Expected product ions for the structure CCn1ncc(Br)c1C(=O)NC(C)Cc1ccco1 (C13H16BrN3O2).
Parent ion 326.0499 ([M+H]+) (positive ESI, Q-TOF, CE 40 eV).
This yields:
215.9771 3
200.9668 11
189.9619 4
174.9873 6
172.9348 100
146.9555 28
109.0654 33
81.0706 31
81.0342 24
79.0552 9
